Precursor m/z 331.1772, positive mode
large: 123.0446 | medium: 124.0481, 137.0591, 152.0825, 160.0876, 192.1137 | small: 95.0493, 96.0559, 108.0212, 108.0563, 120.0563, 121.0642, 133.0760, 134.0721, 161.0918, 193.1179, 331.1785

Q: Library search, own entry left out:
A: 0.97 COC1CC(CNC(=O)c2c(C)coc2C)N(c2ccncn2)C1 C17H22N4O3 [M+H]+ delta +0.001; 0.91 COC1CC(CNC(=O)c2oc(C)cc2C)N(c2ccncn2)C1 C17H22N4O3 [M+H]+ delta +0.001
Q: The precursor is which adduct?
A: [M+H]+
Q: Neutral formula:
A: C17H22N4O3
Q: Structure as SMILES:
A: CCc1occc1C(=O)NCC1CC(OC)CN1c1ccncn1
Q: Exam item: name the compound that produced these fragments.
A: 2-ethyl-N-{[(2R,4R)-4-methoxy-1-(pyrimidin-4-yl)pyrrolidin-2-yl]methyl}furan-3-carboxamide
Q: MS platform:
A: Bruker timsTOF Pro 2
Q: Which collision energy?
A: 40 eV
Q: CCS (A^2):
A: 181.9
